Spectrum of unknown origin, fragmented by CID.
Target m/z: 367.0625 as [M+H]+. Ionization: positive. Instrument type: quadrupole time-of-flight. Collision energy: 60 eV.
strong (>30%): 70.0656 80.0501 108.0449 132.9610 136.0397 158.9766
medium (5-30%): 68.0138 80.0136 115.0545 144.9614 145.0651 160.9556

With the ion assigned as [M+H]+, the free molecule has mass 367.0625 - 1.0073 = 366.0552.
Candidates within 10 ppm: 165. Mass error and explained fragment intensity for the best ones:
C14H15N4O4PS +0.2 ppm, 100%
C15H15ClN4O3S -0.3 ppm, 100%
C14H17Cl2FN2O4 +0.8 ppm, 100%
C17H16Cl2N2O3 +3.9 ppm, 100%
Tied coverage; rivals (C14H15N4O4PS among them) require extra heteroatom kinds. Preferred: C17H16Cl2N2O3, +3.9 ppm, RDBE 10.
How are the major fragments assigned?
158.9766 C7H5Cl2+, loss of C10H12N2O3
136.0397 C7H6NO2+, loss of C10H11Cl2NO
132.9610 C5H3Cl2+, loss of C12H14N2O3
108.0449 C6H6NO+, loss of C11H11Cl2NO2
80.0501 C5H6N+, loss of C12H11Cl2NO3
Assign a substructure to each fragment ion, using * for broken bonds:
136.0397 *C(=O)c1cc(C2CC2)no1
108.0449 *c1cc(C2CC2)no1
Everything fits O=C(c1cc(C2CC2)no1)N1CCC(Oc2ccc(Cl)c(Cl)c2)C1, a C17H16Cl2N2O3 molecule.
